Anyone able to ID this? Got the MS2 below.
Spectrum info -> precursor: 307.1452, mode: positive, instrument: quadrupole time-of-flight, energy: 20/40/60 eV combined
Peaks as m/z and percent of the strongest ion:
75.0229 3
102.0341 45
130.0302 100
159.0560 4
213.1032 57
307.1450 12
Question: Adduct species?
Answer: [M+H]+
Question: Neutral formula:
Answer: C19H18N2O2
Question: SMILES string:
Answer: N#Cc1ccc(C(=O)N2CCC(Oc3ccccc3)CC2)cc1
Question: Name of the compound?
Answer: 4-(4-phenoxypiperidine-1-carbonyl)benzonitrile
